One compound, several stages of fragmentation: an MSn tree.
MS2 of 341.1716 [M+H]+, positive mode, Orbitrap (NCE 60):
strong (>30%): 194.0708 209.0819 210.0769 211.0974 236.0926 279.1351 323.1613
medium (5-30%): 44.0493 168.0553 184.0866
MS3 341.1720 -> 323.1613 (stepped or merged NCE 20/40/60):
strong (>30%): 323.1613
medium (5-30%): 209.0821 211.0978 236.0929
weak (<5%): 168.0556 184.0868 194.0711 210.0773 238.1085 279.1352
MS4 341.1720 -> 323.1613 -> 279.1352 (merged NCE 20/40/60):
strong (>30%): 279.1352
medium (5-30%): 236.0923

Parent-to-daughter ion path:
C17H21N6O2+ -(H2O)-> C17H19N6O+ -(C2H4O)-> C15H15N6+
formula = C17H20N6O2
smiles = OCCNc1nc(N2CCOCC2)c2cnn(-c3ccccc3)c2n1
